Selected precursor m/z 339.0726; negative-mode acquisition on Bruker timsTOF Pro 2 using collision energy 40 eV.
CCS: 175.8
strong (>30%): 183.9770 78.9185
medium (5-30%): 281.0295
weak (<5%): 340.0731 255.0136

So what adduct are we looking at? [M-H]-. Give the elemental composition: C15H21BrN2O2. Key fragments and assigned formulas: 281.0295 C12H14BrN2O-, 183.9770 C7H7BrN-, 78.9185 Br-. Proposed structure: Cc1cc(Br)ccc1NC(=O)CN(CCCO)C1CC1.
